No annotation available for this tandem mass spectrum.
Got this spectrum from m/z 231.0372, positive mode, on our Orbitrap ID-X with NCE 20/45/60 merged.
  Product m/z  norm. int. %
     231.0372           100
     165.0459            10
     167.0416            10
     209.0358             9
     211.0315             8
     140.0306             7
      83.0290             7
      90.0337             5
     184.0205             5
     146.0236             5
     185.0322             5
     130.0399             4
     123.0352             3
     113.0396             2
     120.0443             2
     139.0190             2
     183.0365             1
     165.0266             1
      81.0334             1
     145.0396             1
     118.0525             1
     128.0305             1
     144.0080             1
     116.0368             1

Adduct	[M+H]+
Formula	C9H5F3N2O2
Smiles	O=C(O)c1ccc2nc(C(F)(F)F)[nH]c2c1
